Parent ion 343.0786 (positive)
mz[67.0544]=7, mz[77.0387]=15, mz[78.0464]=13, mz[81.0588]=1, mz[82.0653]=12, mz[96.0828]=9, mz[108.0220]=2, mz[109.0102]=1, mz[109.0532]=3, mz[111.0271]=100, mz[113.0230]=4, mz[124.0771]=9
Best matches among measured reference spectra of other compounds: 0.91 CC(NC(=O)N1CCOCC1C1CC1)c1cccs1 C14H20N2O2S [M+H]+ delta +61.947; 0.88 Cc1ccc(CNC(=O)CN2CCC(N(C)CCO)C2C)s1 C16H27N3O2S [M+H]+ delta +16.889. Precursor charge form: [M+H]+. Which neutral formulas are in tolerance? C14H18N2O4S2 (+1.5 ppm), C12H20FO6PS (+3.2 ppm), C15H11FN6OS (+4.1 ppm), C9H14Cl2F2N8 (+7.8 ppm), C10H11F5N6S (+7.9 ppm); 111 CHNOPSFCl formulas within 10 ppm. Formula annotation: C14H18N2O4S2. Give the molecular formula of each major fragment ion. 111.0271 C6H7S+, 82.0653 C5H8N+, 67.0544 C5H7+. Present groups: amide, sulfonamide, furan, thiophene. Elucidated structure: Cc1ccc(CNC(=O)c2cc(S(=O)(=O)N(C)C)oc2C)s1. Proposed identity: 5-(dimethylsulfamoyl)-2-methyl-N-[(5-methylthiophen-2-yl)methyl]furan-3-carboxamide. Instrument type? Bruker timsTOF Pro 2. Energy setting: 60 eV. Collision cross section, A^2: 183.5.
